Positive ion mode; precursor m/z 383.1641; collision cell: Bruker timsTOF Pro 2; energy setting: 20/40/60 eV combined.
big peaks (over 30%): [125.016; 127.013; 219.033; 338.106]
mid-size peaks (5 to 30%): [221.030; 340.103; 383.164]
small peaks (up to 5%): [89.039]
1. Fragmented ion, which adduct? [M+H]+
2. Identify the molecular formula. C21H23ClN4O
3. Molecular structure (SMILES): c1nn(Cc2ccccc2Cl)cc1C(=O)NCC(c1ccccc1)N(C)C
